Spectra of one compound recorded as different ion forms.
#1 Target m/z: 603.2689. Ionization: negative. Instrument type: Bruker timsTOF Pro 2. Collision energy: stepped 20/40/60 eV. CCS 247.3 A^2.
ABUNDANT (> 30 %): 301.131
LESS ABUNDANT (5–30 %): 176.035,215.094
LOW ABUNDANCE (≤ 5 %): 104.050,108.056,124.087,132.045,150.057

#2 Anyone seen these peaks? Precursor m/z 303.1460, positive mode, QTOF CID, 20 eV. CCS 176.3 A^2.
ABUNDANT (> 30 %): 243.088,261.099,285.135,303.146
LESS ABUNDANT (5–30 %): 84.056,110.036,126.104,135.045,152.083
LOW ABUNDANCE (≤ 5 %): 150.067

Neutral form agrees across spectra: 302.1381 from 603.2689 as [2M-H]-; 302.1387 from 303.1460 as [M+H]+.
FORMULA: C15H18N4O3
FRAGMENTS: from the [2M-H]- precursor, 301.131 C15H17N4O3-; 215.094 C11H11N4O-; 176.035 C9H6NO3-; 132.045 C8H6NO-; 124.087 C6H10N3-
SMILES: O=C(O)c1cccc(CNC(=O)Nc2cnn(C(C)C)c2)c1
